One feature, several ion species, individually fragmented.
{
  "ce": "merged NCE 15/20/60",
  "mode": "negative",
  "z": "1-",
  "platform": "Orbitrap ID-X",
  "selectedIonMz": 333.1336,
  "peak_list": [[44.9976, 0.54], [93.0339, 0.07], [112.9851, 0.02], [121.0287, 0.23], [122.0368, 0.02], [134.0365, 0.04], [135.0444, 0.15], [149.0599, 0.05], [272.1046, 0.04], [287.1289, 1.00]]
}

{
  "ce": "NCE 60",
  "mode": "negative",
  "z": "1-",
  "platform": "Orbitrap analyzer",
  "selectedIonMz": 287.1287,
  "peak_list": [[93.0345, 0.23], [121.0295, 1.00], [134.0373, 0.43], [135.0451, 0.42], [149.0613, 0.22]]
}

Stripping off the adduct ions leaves 288.1354 from 333.1336 as [M+HCOO]-; 288.1360 from 287.1287 as [M-H]-.
Formula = C17H20O4
Fragments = from the [M+HCOO]- precursor, 272.1046 C16H16O4-, 149.0599 C9H9O2-, 135.0444 C8H7O2-, 121.0287 C7H5O2-, 93.0339 C6H5O-
Name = (R)-3-(3-(3,4-DIMETHOXYPHENYL)-1-HYDROXYPROPYL)PHENOL
Smiles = COc1ccc(CCC(O)c2cccc(O)c2)cc1OC
